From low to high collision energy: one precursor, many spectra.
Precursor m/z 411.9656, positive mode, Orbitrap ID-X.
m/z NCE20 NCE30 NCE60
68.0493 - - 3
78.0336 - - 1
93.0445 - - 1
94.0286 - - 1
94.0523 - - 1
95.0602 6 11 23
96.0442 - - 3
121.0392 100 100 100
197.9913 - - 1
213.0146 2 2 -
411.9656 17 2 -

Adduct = [M+H]+
Formula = C15H15Br2N3O
Class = Benzenoids / Benzene and substituted derivatives
Smiles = c1c(C(C)C)cc(Br)c(NC(=O)Nc2cccnc2)c1Br
